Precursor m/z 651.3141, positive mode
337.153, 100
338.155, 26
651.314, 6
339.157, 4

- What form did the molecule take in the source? [2M+Na]+
- Neutral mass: 314.1630
- State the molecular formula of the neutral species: C18H22N2O3
- Write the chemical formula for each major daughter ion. 337.153 C18H22N2NaO3+
- MS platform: Bruker timsTOF Pro 2
- Which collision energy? 20 eV
- CCS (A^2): 255.5
